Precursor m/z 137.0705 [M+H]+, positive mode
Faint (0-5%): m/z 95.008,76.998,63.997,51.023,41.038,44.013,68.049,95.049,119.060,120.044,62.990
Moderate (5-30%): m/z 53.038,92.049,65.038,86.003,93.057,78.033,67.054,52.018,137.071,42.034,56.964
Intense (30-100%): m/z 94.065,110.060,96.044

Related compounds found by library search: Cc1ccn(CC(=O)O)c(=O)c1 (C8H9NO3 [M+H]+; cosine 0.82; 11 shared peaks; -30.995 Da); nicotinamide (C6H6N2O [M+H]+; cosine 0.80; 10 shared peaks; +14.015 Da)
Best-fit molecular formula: C7H8N2O
The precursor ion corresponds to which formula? C7H9N2O+
Instrument: Orbitrap ID-X
Energy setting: 60% (normalized)
